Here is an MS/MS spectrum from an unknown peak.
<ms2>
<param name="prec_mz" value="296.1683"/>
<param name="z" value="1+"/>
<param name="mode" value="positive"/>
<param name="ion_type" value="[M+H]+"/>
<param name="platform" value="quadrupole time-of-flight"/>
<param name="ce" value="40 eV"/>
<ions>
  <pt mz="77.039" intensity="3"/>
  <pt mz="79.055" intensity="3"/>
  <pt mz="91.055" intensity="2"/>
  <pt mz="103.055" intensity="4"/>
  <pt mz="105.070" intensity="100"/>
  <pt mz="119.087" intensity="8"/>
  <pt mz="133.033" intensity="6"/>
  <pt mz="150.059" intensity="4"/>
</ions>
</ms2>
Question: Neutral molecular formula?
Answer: C16H25NO2S
Question: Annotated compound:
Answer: 3-{[2-methyl-2-(2-methylphenyl)propyl]amino}-1lambda6-thiane-1,1-dione
Question: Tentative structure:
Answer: Cc1ccccc1C(C)(C)CNC1CCCS(=O)(=O)C1
